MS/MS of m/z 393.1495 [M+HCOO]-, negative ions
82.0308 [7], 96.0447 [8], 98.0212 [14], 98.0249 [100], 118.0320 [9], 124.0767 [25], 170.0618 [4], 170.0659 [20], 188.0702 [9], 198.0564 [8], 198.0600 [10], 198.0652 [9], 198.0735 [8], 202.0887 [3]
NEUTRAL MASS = 348.1508
FORMULA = C18H24N2O3S
FRAGMENTS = 198.0600 C9H12NO2S-; 188.0702 C11H10NO2-; 170.0659 C8H12NOS-; 124.0767 C7H10NO-; 118.0320 C4H8NOS-; 98.0249 C4H4NO2-; 98.0212 C5H6S-; 96.0447 C5H6NO-
NAME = 1-[(4-methoxyphenyl)methyl]-5-oxo-N-(thian-4-yl)pyrrolidine-3-carboxamide
SMILES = COc1ccc(CN2CC(C(=O)NC3CCSCC3)CC2=O)cc1
INSTRUMENT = Bruker timsTOF Pro 2
COLLISION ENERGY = 60 eV
CCS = 197.9
